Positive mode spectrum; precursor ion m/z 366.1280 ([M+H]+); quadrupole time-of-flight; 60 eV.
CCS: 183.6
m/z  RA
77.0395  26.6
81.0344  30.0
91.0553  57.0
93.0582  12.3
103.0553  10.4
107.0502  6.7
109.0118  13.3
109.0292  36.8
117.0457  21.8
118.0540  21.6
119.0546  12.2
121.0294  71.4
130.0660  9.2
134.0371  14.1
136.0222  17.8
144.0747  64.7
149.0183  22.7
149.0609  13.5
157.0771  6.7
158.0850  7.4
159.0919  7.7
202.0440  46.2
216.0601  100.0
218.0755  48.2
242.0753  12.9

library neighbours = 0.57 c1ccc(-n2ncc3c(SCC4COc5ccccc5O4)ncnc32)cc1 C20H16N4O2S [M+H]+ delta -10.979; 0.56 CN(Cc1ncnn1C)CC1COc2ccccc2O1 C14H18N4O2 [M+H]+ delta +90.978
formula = C20H19N3O2S
smiles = c1ccc(-n2c(SCC3COc4ccccc4O3)nnc2C2CC2)cc1
name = 3-cyclopropyl-5-{[(2,3-dihydro-1,4-benzodioxin-2-yl)methyl]sulfanyl}-4-phenyl-4H-1,2,4-triazole
